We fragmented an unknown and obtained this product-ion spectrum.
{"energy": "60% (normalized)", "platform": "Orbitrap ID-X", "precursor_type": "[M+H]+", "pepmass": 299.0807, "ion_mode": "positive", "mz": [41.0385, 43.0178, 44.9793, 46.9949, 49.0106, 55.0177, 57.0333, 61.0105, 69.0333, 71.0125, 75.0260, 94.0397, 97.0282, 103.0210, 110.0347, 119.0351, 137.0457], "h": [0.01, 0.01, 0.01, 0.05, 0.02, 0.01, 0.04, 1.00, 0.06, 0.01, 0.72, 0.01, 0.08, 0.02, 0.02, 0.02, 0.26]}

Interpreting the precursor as [M+H]+ gives M = 299.0807 - 1.0073, i.e. 298.0734 Da.
Candidates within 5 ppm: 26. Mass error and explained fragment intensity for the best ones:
C11H14N4O4S -0.5 ppm, 100%
C11H20ClFN2S2 -2.1 ppm, 88%
C12H15FN4S2 +4.0 ppm, 89%
Checked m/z 97.0282 again - fits C5H5O2+ under C11H14N4O4S, nothing fits under C12H15FN4S2.
Highest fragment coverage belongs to C11H14N4O4S, which deviates by -0.5 ppm and has RDBE 7.
Annotated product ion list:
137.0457 C5H5N4O+, loss of C6H10O3S
97.0282 C5H5O2+, loss of C6H10N4O2S
75.0260 C3H7S+, loss of C8H8N4O4
69.0333 C4H5O+, loss of C7H10N4O3S
61.0105 C2H5S+, loss of C9H10N4O4
The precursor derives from 5'-Methylthioinosine (C11H14N4O4S), SMILES CSCC1OC(n2cnc3c(=O)nc[nH]c32)C(O)C1O.
Likely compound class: 5-deoxy-5-thionucleosides
